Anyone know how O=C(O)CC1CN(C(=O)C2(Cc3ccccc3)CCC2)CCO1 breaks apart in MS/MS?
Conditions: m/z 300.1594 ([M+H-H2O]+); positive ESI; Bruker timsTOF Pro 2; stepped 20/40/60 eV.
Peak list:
84.0814 [20] C5H10N+ | 91.0547 [56] C7H7+ | 96.0812 [4] C6H10N+ | 97.0888 [3] C6H11N+ | 105.0704 [8] C8H9+ | 115.0546 [8] C9H7+ | 116.0623 [16] C9H8+ | 128.0625 [4] C10H8+ | 129.0703 [11] C10H9+ | 131.0861 [51] C10H11+ | 133.1015 [12] C10H13+ | 161.0966 [61] C11H13O+ | 244.1700 [80] C16H22NO+ | 272.1649 [100] C17H22NO2+ | 300.1598 [6] C18H22NO3+
CCS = 171.0
